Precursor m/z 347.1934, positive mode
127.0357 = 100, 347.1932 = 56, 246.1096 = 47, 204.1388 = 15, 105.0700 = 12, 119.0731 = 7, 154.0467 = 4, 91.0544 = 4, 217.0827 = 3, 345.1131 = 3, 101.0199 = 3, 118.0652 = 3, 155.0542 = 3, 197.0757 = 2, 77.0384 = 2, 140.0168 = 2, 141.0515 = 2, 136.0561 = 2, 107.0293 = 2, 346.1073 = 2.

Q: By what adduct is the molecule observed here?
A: [M+H]+
Q: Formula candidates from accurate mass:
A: C20H24F2N2O (+1.3 ppm), C13H29F2N2O4P (+8.2 ppm), C19H26N2O4 (-9.1 ppm); 40 CHNOPSFCl formulas within 10 ppm
Q: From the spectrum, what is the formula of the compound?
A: C20H24F2N2O
Q: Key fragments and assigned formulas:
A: 246.1096 C15H14F2N+, 204.1388 C13H18NO+, 127.0357 C7H5F2+, 119.0731 C8H9N+, 105.0700 C8H9+
Q: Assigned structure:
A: OC1CCN(Cc2ccc(CNCc3cc(F)ccc3F)cc2)CC1
Q: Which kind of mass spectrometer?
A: Bruker timsTOF Pro 2
Q: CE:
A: stepped 20/40/60 eV
Q: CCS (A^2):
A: 178.8
